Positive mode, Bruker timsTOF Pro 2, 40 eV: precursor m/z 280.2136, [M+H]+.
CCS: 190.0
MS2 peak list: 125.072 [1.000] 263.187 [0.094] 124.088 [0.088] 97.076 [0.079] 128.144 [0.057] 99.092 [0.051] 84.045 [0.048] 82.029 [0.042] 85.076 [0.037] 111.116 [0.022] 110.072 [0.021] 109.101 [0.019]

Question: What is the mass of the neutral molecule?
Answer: 279.2059
Question: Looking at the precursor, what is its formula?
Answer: C14H26N5O+
Question: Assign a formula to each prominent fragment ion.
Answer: 263.187 C14H23N4O+, 128.144 C8H18N+, 84.045 C4H6NO+, 82.029 C4H4NO+
Question: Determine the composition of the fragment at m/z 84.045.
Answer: C4H6NO+
Question: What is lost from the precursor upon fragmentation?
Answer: H3N (ammonia) to 263.187
Question: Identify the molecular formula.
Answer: C14H25N5O
Question: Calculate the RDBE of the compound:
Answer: 5
Question: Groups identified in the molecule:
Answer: amide; primary amine
Question: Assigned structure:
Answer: NCCCn1cc(C(=O)NCCCC2CCCC2)nn1
